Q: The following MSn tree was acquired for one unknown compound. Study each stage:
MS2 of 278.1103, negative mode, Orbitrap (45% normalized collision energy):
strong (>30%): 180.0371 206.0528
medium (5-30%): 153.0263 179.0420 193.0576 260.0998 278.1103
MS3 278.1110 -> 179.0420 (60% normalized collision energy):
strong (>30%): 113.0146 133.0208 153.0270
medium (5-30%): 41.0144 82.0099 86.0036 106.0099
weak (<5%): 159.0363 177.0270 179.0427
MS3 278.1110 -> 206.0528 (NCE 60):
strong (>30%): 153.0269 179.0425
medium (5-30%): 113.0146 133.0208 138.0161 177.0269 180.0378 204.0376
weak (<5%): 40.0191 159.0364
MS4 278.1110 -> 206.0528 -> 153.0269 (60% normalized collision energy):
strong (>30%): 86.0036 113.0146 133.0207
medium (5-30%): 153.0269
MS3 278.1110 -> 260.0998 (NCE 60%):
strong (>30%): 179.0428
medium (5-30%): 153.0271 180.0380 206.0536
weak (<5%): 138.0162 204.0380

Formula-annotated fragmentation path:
C14H14F2N3O- -(C5H9NO)-> C9H5F2N2-
C14H14F2N3O- -(C4H8O)-> C10H6F2N3- -(C3H3N)-> C7H3F2N2-
C14H14F2N3O- -(H2O)-> C14H12F2N3-
Adduct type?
[M-H]-
Suggest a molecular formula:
C14H15F2N3O
Which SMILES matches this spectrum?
OC1CCC(Nc2cnc3cc(F)c(F)cc3n2)CC1
